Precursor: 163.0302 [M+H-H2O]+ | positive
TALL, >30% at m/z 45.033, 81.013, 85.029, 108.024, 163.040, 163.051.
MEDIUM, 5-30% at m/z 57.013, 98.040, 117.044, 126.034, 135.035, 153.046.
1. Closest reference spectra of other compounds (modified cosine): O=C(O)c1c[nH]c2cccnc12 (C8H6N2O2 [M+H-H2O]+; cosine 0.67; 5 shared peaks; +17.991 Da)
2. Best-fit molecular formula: C8H5FN2O2
3. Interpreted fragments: 135.035 C7H4FN2+
4. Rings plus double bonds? 7
5. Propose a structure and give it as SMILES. O=C(O)c1cc(F)cc2[nH]cnc12
6. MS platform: Orbitrap ID-X
7. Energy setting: stepped or merged NCE 20/60
